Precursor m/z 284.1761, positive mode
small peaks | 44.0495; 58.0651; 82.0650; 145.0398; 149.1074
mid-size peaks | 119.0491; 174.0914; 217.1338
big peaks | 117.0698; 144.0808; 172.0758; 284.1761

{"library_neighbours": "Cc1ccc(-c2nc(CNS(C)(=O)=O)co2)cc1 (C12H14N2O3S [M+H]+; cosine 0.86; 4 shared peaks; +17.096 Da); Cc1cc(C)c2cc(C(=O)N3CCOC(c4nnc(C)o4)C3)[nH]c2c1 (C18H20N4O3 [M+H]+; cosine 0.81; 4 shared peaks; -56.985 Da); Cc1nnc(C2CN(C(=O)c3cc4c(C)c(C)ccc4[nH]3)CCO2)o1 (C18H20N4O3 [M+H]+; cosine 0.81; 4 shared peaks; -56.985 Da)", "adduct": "[M+H]+", "formula": "C17H21N3O", "smiles": "Cc1ccc(-c2nc(CN3CC4CNCC4C3)co2)cc1", "instrument": "Orbitrap ID-X", "collision_energy": "30% (normalized)"}
